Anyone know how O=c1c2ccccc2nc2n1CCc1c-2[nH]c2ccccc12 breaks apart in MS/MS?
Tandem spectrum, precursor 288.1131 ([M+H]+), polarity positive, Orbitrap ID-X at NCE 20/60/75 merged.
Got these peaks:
m/z 288.1133  100 C18H14N3O+; 115.0542  10 C9H7+; 273.0901  9 C17H11N3O+; 169.0762  8; 120.0444  7; 271.0868  7 C18H11N2O+; 244.0869  7 C16H10N3+
